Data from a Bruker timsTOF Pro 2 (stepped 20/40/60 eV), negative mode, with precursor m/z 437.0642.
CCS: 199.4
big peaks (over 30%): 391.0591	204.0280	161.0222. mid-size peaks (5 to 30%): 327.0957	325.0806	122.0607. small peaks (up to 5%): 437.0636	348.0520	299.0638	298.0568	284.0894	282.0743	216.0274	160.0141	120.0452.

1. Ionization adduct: [M+HCOO]-
2. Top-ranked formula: C15H15F3N2O5S
3. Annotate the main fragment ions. 391.0591 C15H14F3N2O5S-, 204.0280 C8H5F3NO2-, 161.0222 C7H4F3O-
4. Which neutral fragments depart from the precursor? CH2O2 (formic acid from the adduct) to 391.0591
5. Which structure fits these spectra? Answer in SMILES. NC(=O)C1CCS(=O)(=O)C12CN(C(=O)c1cc(O)cc(C(F)(F)F)c1)C2
